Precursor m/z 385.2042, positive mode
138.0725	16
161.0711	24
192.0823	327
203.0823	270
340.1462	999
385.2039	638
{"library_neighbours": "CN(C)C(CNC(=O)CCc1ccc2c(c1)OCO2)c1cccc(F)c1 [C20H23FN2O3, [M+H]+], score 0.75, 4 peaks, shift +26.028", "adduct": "[M+H]+", "candidate_formulas": "C16H28F4N4S (-0.4 ppm), C18H26F2N4O3 (-1.0 ppm), C21H25FN4O2 (+2.0 ppm); 68 CHNOPSFCl formulas within 10 ppm", "formula": "C21H25FN4O2", "rdbe": "11", "smiles": "CN(C)C(CNC(=O)CCn1c(=O)n(C)c2ccccc21)c1cccc(F)c1", "instrument": "Bruker timsTOF Pro 2", "collision_energy": "20 eV", "ccs": "187.1"}
